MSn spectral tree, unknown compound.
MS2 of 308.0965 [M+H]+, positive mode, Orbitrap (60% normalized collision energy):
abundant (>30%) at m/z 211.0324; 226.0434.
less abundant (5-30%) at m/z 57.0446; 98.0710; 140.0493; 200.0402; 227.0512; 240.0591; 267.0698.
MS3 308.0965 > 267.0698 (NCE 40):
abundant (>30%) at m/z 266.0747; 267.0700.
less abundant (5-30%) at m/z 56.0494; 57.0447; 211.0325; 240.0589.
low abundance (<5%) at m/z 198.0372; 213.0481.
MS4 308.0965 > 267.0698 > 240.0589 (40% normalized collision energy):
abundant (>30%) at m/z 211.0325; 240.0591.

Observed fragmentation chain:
C16H14N5S+ -(C2H3N)-> C14H11N4S+ -(CHN)-> C13H10N3S+
Question: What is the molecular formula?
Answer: C16H13N5S
Question: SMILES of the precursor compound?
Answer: Cc1cc(N)n(-c2ncnc3scc(-c4ccccc4)c23)n1
